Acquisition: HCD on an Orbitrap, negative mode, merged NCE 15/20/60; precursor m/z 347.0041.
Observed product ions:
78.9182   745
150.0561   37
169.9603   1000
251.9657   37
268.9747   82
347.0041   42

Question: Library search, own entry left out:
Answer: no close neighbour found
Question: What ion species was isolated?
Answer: [M-H]-
Question: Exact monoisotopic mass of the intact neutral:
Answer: 348.0110
Question: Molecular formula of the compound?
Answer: C15H13BrN2O3
Question: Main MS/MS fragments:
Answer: 251.9657 C10H7BrNO2-, 169.9603 C6H5BrN-, 150.0561 C8H8NO2-, 78.9182 Br-
Question: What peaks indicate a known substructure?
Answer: 78.9182 = bromide
Question: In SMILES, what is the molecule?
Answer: c1cc(N2C(=O)CC(NCc3ccco3)C2=O)ccc1Br
